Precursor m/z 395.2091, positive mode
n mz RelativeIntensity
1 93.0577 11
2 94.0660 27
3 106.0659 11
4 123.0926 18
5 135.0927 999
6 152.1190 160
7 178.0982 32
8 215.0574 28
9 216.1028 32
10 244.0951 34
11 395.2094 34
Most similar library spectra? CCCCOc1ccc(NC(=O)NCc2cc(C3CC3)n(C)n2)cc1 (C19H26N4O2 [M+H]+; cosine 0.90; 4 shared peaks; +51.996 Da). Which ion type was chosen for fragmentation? [M+H]+. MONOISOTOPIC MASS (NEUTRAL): 394.2005. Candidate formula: C22H26N4O3. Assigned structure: CCOc1cc2c(c3[nH]c(C(=O)NCc4ccc(N(C)C)nc4)cc13)OC(C)C2. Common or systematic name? N-{[6-(dimethylamino)pyridin-3-yl]methyl}-5-ethoxy-2-methyl-2H,3H,8H-furo[3,2-g]indole-7-carboxamide. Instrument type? Bruker timsTOF Pro 2. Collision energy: 40 eV. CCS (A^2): 214.7.
